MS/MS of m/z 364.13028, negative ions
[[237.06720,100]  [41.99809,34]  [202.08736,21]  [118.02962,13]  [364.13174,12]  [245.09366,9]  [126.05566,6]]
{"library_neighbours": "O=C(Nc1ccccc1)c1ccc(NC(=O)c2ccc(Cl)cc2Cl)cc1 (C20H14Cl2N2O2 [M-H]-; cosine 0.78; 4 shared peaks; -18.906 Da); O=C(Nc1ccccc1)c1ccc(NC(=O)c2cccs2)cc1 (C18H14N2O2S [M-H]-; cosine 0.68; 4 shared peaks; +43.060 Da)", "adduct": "[M-H]-", "formula": "C20H19N3O4", "precursor_ion": "C20H18N3O4-", "fragments": "237.06720 C14H9N2O2-, 126.05566 C6H8NO2-, 41.99809 CNO-", "diagnostic_ions": "41.99809 = cyanate", "rdbe": "13", "smiles": "O=C(NC(CO)C1CC1)c1ccc2c(=O)n(-c3ccccc3)c(=O)[nH]c2c1", "instrument": "Orbitrap ID-X", "collision_energy": "NCE 45%"}
